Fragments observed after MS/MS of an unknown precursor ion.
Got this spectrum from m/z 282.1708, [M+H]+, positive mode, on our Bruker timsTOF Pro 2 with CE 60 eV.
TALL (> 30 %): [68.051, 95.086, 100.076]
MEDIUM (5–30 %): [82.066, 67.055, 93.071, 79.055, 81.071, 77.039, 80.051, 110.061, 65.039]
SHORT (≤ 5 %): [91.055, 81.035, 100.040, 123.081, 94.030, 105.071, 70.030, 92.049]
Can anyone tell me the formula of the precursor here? C15H24NO4+
Fragment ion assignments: 100.076 C5H10NO+; 95.086 C7H11+; 93.071 C7H9+; 82.066 C5H8N+; 81.071 C6H9+; 79.055 C6H7+; 68.051 C4H6N+; 67.055 C5H7+
Ion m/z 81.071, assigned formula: C6H9+
Identify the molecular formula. C15H23NO4
Unsaturation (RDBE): 5
Functional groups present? carboxylic acid; amide; methoxy; pyrrolidine
Can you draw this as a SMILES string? COC1CC(CC(=O)O)N(C(=O)CC2=CCCCC2)C1
